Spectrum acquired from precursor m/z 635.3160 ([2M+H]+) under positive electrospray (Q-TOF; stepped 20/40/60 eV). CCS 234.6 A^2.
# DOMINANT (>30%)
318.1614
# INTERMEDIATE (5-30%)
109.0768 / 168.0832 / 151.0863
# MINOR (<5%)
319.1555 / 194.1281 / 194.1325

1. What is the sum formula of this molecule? C17H20FN3O2
2. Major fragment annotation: 318.1614 C17H21FN3O2+; 151.0863 C8H11N2O+
3. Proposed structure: Cc1n[nH]c(C)c1CCC(=O)N1CCOc2ccc(F)cc2C1
